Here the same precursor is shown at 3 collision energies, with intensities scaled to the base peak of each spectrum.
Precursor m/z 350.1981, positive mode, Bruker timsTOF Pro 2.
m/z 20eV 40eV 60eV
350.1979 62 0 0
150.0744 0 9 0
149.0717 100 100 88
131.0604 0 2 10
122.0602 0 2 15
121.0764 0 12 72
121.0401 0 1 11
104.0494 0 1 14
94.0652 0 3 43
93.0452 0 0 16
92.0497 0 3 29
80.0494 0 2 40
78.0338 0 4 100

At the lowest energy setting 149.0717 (C8H9N2O+) is the base peak; at the highest, 78.0338 (C5H4N+) is.
1. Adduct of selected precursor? [M+H]+
2. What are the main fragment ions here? 149.0717 C8H9N2O+, 131.0604 C8H7N2+, 121.0764 C7H9N2+, 121.0401 C6H5N2O+, 104.0494 C7H6N+, 94.0652 C6H8N+, 93.0452 C5H5N2+, 92.0497 C6H6N+
3. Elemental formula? C20H23N5O
4. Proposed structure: CN(C)c1ncccc1C(=O)N1CCCN(c2ccccc2C#N)CC1
